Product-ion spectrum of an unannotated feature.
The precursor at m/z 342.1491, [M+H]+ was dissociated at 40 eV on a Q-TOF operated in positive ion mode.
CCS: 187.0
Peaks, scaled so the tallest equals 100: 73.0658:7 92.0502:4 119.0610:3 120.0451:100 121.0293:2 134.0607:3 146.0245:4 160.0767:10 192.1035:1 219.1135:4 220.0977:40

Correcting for [M+H]+, the parent compound comes out at 342.1491 - 1.0073 = 341.1418 Da.
54 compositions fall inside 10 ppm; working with C15H23N3O4S (+2.6 ppm; RDBE 6).
The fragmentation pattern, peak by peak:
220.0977 C12H14NO3+, loss of C3H10N2OS
160.0767 C10H10NO+, loss of C5H14N2O3S
146.0245 C8H4NO2+, loss of C7H20N2O2S
120.0451 C7H6NO+, loss of C8H18N2O3S
92.0502 C6H6N+, loss of C9H18N2O4S
73.0658 C4H9O+, loss of C11H15N3O3S
Substructure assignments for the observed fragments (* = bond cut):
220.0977 *C(=O)c1ccc(NC(=O)C(CC)OC)cc1
160.0767 *c1ccc(NC(=O)C(*)CC)cc1
146.0245 *C(=O)Nc1ccc(C(*)=O)cc1
92.0502 *Nc1ccc(*)cc1
Record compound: N-[(dimethylamino)(methyl)oxo-lambda6-sulfanylidene]-4-(2-methoxybutanamido)benzamide [C15H23N3O4S] CCC(OC)C(=O)Nc1ccc(C(=O)N=S(C)(=O)N(C)C)cc1
